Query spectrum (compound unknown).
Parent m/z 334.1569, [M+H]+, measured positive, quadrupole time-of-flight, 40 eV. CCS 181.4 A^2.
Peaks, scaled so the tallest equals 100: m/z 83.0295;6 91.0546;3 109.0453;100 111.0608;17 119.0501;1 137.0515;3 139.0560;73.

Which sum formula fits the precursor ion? C17H21FN3O3+
For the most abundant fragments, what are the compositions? 139.0560 C8H8FO+, 111.0608 C7H8F+, 109.0453 C7H6F+, 83.0295 C5H4F+
m/z 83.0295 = C5H4F+
Best-fit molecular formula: C17H20FN3O3
Note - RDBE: 9
Translate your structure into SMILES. COc1ccc(F)cc1CN1CCN(C(=O)c2cc(C)no2)CC1
